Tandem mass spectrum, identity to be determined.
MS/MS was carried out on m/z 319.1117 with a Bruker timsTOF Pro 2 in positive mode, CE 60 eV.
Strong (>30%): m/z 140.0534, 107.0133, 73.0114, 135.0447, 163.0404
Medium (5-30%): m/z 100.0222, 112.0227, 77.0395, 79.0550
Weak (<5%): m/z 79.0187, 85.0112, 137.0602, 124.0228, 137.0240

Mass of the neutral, [M+H]+ basis: 319.1117 - 1.0073 = 318.1044 Da
Formula: C16H18N2O3S, +1.9 ppm, RDBE 9 (one of 64 candidates at 10 ppm).
Main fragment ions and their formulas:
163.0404 C9H7O3+, loss of C7H12N2S
140.0534 C7H10NS+, loss of C9H9NO3
135.0447 C8H7O2+, loss of C8H12N2OS
107.0133 C6H3O2+, loss of C10H16N2OS
100.0222 C4H6NS+, loss of C12H13NO3
It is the C16H18N2O3S compound drawn as Cc1cnc(C(C)(C)NC(=O)c2ccc3c(c2)OCCO3)s1.
